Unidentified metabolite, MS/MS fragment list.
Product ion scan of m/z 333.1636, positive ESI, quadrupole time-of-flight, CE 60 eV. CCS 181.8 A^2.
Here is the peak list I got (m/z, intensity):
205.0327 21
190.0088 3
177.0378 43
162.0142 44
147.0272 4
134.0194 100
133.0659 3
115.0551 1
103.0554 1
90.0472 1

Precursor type [M+H]+; M(neutral) = 333.1636 - 1.0073 = 332.1563 Da.
With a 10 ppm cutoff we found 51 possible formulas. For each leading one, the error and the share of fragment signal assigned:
C18H24N2O2S +1.4 ppm, 99%
C10H20N8O5 +2.0 ppm, 99%
C13H25ClN6S +4.0 ppm, 97%
C11H21FN8OS +6.1 ppm, 89%
Fragment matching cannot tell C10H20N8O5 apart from C18H24N2O2S; the correct formula is C18H24N2O2S (+1.4 ppm, RDBE 8).
The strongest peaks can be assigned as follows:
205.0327 C11H9O2S+, loss of C7H16N2
177.0378 C10H9OS+, loss of C8H16N2O
162.0142 C9H6OS+, loss of C9H19N2O
147.0272 C9H7S+, loss of C9H18N2O2
134.0194 C8H6S+, loss of C10H19N2O2
Identification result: {[1-(5-methoxy-3-methyl-1-benzothiophene-2-carbonyl)piperidin-4-yl]methyl}(methyl)amine (C18H24N2O2S) with SMILES CNCC1CCN(C(=O)c2sc3ccc(OC)cc3c2C)CC1.
